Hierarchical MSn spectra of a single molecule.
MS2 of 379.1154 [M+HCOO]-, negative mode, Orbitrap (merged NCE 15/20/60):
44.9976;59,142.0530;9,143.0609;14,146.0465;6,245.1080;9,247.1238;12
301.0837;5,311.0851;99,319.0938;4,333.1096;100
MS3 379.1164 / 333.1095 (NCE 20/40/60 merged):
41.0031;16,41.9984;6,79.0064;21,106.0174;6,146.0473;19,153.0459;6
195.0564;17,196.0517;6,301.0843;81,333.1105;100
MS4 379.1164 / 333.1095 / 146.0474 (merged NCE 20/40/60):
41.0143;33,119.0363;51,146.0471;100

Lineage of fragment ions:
C18H15N6O4-, minus CH2O2 gives C17H13N6O2-, minus C11H9NO2 gives C6H4N5-
Determine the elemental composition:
C17H14N6O2
Canonical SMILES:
COc1ccc2nnc(CNC(=O)c3ccc4ncccc4c3)n2n1
